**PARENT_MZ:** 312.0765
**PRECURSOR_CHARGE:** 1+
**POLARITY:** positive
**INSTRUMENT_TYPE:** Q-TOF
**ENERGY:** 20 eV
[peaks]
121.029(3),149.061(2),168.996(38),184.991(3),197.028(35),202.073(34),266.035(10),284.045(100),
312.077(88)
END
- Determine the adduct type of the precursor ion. [M+H]+
- So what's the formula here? C11H13N5O4S
- Functional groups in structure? ester, sulfonamide, benzene ring
- Common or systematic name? ethyl 4-[(2-methyl-2H-1,2,3,4-tetrazol-5-yl)sulfamoyl]benzoate
- Give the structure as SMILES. CCOC(=O)c1ccc(S(=O)(=O)Nc2nnn(C)n2)cc1
